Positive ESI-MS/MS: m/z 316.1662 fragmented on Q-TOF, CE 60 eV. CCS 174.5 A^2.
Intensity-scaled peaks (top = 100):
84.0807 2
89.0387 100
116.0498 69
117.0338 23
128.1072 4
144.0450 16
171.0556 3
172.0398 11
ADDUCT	[M+H]+
FORMULA	C17H21N3O3
SMILES	CC(CN1CCOCC1)NC(=O)c1ocnc1-c1ccccc1
